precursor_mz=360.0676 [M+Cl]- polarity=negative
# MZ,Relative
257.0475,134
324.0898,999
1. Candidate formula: C18H16ClN3O
2. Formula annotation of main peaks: 324.0898 C18H15ClN3O-; 257.0475 C14H10ClN2O-
3. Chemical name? N-(5-chloropyridin-2-yl)-3-phenyl-3-(1H-pyrrol-1-yl)propanamide
4. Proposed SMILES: O=C(CC(c1ccccc1)n1cccc1)Nc1ccc(Cl)cn1
5. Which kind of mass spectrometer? Orbitrap ID-X
6. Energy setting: NCE 20%
